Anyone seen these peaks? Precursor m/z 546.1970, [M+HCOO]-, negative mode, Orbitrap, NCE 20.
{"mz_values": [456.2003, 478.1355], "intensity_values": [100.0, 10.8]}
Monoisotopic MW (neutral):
501.1988
State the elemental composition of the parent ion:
C26H27F3N5O5-
Can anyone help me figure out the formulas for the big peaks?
456.2003 C24H25F3N5O-
Q: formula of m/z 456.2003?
C24H25F3N5O-
Neutral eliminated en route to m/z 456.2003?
C2H2O4
State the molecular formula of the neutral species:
C25H26F3N5O3
How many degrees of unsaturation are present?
14
Class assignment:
Benzene and substituted derivatives / Anilides
Key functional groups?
carboxylic acid; amide; benzene ring; pyrimidine; trifluoromethyl
Suggested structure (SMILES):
CN(C)c1nc(Cc2ccc(NC(=O)c3ccc(C(F)(F)F)cc3)cc2)nc(N(C)C)c1CC(=O)O
